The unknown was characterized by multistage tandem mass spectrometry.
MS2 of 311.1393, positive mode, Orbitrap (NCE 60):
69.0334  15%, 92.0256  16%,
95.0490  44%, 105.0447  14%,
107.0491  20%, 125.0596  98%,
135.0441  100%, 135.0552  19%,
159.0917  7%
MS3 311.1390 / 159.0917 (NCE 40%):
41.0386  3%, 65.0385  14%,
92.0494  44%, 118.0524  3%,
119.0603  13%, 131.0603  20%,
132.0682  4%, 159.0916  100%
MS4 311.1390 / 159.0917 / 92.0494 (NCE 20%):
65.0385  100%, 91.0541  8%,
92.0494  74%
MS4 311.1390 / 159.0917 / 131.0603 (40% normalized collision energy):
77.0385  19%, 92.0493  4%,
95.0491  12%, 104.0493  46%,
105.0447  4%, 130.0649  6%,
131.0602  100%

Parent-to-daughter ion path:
C18H19N2O3+, minus C8H8O3 gives C10H11N2+, minus C4H5N gives C6H6N+
C18H19N2O3+, minus C8H8O3 gives C10H11N2+, minus C2H4 gives C8H7N2+
adduct: [M+H]+
formula: C18H18N2O3
smiles: c1ccc(OC)cc1C(=O)N1c2ccccc2NC(=O)CC1C
